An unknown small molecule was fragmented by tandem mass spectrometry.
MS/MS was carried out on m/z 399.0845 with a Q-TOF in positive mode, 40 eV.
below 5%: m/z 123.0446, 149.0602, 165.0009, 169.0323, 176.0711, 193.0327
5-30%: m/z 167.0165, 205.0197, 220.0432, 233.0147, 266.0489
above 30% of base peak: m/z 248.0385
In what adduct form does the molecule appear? [M+H]+. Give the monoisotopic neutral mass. 398.0759. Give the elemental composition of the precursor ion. C20H19N2O3S2+. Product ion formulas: 248.0385 C12H10NO3S+; 220.0432 C11H10NO2S+; 205.0197 C10H7NO2S+. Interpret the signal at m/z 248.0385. C12H10NO3S+. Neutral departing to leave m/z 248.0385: C8H9NS. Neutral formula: C20H18N2O3S2. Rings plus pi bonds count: 13. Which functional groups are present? amide; methoxy; thioether; benzene ring; thiazole. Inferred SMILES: COc1cccc(-c2nc(C(=O)N3CCSc4ccccc43)cs2)c1OC.
